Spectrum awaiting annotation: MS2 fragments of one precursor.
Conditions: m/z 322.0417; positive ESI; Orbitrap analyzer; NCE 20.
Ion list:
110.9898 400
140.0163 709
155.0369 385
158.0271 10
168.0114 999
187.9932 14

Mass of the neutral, [M+H]+ basis: 322.0417 - 1.0073 = 321.0344 Da
formula_candidates=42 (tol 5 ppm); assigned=C14H12ClN3O2S; error=+1.7 ppm; rdbe=10
The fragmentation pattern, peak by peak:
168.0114 C7H6NO2S+, loss of C7H7ClN2
155.0369 C7H8ClN2+, loss of C7H5NO2S
140.0163 C6H6NOS+, loss of C8H7ClN2O
110.9898 C5H3OS+, loss of C9H10ClN3O
Cleavage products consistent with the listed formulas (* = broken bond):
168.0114 *C(=O)CNC(=O)c1cccs1
155.0369 *NN=Cc1cccc(Cl)c1
140.0163 *CNC(=O)c1cccs1
110.9898 *C(=O)c1cccs1
Identified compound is N-{2-[2-(3-chlorobenzylidene)hydrazino]-2-oxoethyl}-2-thiophenecarboxamide; C14H12ClN3O2S; O=C(CNC(=O)c1cccs1)NN=Cc1cccc(Cl)c1
